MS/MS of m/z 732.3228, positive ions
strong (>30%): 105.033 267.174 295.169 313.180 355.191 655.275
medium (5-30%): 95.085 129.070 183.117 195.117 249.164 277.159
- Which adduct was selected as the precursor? [M+NH4]+
- Chemical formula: C37H46O14
- Precursor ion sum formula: C37H50NO14+
- From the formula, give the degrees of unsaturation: 15
- Structural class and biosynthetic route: Terpenoids > Diterpenoids
- Connectivity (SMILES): CC(=O)OCC(=O)OC1C2C(OC(=O)c3ccccc3)C(C)CC2(O)C(OC(C)=O)C2(C)C3CC(C)(C)C(=O)C3CC1(OC(C)=O)C2OC(C)=O
- From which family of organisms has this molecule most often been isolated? Euphorbiaceae
- Instrument: Orbitrap ID-X, MSn scans merged into one pseudo-MS2
- CE: stepped or merged NCE 15/20/40/60
